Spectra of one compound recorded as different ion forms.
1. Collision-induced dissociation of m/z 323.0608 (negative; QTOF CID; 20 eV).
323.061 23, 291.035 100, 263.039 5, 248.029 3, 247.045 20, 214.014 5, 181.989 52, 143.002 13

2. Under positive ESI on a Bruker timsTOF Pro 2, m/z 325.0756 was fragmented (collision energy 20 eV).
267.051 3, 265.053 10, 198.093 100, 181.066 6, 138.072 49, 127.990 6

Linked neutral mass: 324.0681 from 323.0608 as [M-H]-; 324.0683 from 325.0756 as [M+H]+
Chemical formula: C15H14ClFN2O3. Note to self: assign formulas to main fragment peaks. from the [M-H]- precursor, 291.035 C14H9ClFN2O2-; 247.045 C13H9ClFN2-; 214.014 C8H7ClN2O3-; 181.989 C7H3ClN2O2-; 143.002 C5H4ClN2O-. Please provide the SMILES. COC(=O)C(Cc1ccc(F)cc1)NC(=O)c1cc(Cl)c[nH]1.
